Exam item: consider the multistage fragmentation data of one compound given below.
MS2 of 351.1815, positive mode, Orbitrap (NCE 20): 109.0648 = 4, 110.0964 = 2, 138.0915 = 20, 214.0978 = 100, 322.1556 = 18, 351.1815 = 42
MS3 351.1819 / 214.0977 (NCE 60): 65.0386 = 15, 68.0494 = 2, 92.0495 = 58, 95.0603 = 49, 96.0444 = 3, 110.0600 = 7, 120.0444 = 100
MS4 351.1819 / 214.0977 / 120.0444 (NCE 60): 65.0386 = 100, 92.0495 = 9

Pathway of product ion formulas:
C20H23N4O2+, minus C8H11NO gives C12H12N3O+, minus C5H6N2 gives C7H6NO+
adduct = [M+H]+
formula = C20H22N4O2
smiles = O=C(Nc1cccnc1)c1ccc(NC(=O)C2CC23CCNCC3)cc1
